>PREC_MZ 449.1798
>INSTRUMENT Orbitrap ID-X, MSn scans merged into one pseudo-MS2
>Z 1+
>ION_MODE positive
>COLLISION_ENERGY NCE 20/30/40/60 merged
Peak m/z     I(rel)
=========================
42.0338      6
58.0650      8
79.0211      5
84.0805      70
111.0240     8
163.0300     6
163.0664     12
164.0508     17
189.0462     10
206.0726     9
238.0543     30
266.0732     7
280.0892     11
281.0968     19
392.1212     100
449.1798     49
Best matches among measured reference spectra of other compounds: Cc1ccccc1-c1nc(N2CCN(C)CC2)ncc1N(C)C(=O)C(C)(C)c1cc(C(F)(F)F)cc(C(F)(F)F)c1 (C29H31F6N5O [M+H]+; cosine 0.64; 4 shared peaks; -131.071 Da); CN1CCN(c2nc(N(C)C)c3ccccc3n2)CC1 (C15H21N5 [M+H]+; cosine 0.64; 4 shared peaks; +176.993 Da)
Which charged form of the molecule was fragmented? [M+H]+
Mass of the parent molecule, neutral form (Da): 448.1711
Which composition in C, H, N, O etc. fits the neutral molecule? C25H22F2N4O2
Best-matching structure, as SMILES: CN1CCN(c2nc3c(F)cccc3c(=O)n2-c2ccc(Oc3ccc(F)cc3)cc2)CC1
